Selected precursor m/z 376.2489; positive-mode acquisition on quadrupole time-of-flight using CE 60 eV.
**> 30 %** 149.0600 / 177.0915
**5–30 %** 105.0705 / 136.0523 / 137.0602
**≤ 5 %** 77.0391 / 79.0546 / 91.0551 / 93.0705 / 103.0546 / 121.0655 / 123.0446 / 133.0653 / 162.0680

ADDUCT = [M+H]+
FORMULA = C22H33NO4
SMILES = CC(C)(C(=O)NCC1CCCOC1C(C)(C)C)c1ccc2c(c1)OCCO2
NAME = N-[(2-tert-butyloxan-3-yl)methyl]-2-(2,3-dihydro-1,4-benzodioxin-6-yl)-2-methylpropanamide
